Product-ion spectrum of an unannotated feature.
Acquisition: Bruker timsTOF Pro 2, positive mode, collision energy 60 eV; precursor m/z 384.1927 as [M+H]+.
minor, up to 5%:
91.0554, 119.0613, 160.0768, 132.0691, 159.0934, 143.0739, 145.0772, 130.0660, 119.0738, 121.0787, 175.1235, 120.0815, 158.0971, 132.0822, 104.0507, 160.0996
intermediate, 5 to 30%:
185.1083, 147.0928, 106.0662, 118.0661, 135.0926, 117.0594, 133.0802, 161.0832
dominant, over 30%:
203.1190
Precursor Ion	C21H26N3O4+
Formula	C21H25N3O4
Rdbe	11
Groups	amide; lactam; methoxy; aniline nitrogen; benzene ring
Smiles	c1cc(OC)cc(NC(=O)C(C)Nc2cccc(N3CCCC3=O)c2)c1OC
